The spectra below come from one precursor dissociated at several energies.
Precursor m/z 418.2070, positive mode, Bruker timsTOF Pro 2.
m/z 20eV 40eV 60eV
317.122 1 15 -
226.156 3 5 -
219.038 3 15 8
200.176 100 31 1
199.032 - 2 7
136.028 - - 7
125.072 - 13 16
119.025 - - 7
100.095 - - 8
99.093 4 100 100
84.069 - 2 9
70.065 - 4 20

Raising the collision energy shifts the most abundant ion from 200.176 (C10H22N3O+) to 99.093 (C5H11N2+).
1. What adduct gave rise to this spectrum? [M+H]+
2. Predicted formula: C18H26F3N5O3
3. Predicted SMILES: CCC(C)NC(=O)CN1CCN(C(=O)Nc2ccc(OCC(F)(F)F)nc2)CC1
